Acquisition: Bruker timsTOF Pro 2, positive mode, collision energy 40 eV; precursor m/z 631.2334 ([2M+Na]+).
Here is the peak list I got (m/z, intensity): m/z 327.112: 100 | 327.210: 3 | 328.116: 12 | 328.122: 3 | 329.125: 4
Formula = C16H17FN2O3
Rdbe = 9
